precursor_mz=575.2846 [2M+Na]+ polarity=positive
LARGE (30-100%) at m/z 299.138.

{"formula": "C15H20N2O3", "instrument": "Bruker timsTOF Pro 2", "collision_energy": "60 eV", "ccs": "229.1"}
